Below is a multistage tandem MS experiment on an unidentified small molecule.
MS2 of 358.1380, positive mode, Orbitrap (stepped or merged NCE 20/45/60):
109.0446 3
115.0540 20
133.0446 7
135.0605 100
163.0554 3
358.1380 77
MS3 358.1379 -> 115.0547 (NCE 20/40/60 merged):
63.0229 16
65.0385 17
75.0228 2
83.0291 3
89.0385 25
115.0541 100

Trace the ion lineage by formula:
C19H21FN3OS+ -(C10H14FN3OS)-> C9H7+
1. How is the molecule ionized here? [M+H]+
2. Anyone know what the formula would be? C19H20FN3OS
3. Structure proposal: C1(C(=O)N2CC3CN(c4nccs4)CC3C2)(c2ccc(F)cc2)CC1
